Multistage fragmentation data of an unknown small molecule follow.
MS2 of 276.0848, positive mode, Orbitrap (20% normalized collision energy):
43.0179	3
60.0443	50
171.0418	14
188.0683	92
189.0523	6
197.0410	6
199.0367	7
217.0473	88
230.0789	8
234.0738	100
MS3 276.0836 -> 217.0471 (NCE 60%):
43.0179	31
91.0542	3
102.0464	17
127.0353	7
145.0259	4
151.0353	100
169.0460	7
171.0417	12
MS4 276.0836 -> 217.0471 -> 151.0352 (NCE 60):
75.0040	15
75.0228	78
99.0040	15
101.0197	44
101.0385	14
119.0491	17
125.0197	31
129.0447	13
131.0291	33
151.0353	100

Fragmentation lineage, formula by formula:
C12H13F3NO3+ -(C2H5NO)-> C10H8F3O2+ -(CH3FO2)-> C9H5F2+
Precursor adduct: [M+H]+. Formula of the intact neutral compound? C12H12F3NO3. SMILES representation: C(F)(F)(F)c1cccc(C(C)(NC(C)=O)C(=O)O)c1. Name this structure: 2-acetamido-2-[3-(trifluoromethyl)phenyl]propanoic acid.
